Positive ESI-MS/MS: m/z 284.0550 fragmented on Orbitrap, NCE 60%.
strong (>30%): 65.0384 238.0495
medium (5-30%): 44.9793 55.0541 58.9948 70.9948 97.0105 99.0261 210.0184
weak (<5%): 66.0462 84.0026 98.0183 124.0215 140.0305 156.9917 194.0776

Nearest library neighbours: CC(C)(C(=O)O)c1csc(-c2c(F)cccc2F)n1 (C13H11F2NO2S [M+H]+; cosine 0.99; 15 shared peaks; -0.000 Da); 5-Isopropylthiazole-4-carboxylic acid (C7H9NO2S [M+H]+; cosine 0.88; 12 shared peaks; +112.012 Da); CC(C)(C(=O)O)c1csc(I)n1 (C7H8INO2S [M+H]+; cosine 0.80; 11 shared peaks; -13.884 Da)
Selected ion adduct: [M+H]+
Which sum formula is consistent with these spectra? C13H11F2NO2S
Rings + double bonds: 8
Moieties: carboxylic acid, benzene ring, thiazole, aryl fluoride
SMILES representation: CC(C)(C(=O)O)c1csc(-c2cc(F)ccc2F)n1
